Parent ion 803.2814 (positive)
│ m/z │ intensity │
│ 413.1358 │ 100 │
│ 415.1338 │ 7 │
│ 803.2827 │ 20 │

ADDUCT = [2M+Na]+
NEUTRAL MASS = 390.1459
FORMULA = C19H23ClN4O3
INSTRUMENT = Bruker timsTOF Pro 2
COLLISION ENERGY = 20 eV
CCS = 274.8
